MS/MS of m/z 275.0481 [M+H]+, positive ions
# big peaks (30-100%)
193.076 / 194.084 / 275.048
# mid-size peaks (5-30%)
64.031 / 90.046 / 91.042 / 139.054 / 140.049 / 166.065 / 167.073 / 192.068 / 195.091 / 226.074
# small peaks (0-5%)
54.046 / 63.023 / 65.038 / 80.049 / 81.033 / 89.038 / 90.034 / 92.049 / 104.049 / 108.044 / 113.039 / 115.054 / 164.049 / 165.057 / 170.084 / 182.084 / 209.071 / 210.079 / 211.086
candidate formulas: C11H12F2N2S2 (-0.6 ppm), C13H10N2O3S (-1.4 ppm), C8H13F2O6P (-3.5 ppm), C14H11O4P (+4.8 ppm); 26 CHNOPSFCl formulas within 5 ppm
formula: C13H10N2O3S
fragments: 195.091 C13H11N2+; 194.084 C13H10N2+; 193.076 C13H9N2+
class: Phenylbenzimidazoles
smiles: O=S(=O)(O)c1ccc2nc(-c3ccccc3)[nH]c2c1
name: Ensulizole
instrument: Orbitrap ID-X, MSn scans merged into one pseudo-MS2
collision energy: stepped or merged NCE 20/40/60
